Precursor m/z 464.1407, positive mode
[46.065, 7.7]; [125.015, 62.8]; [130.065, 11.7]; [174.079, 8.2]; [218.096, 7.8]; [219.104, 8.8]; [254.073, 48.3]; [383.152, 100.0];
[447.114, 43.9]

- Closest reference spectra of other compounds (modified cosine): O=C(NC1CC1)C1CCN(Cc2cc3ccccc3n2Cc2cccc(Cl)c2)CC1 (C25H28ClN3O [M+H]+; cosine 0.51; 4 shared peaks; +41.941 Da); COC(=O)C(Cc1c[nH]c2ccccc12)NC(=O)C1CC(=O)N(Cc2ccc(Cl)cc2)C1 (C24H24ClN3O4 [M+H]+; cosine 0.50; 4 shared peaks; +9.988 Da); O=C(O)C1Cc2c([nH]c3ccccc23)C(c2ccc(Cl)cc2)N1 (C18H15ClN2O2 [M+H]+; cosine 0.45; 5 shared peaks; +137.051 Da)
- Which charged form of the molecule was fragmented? [M+NH4]+
- Deduce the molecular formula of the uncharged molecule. C22H23ClN2O4S
- Telltale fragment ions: 125.015 = chlorobenzyl
- Which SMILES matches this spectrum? O=C(Cn1cc(S(=O)(=O)Cc2ccccc2Cl)c2ccccc21)NCC1CCCO1
- Instrument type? Orbitrap ID-X, MSn scans merged into one pseudo-MS2
- Collision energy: NCE 15/20/40/60 merged
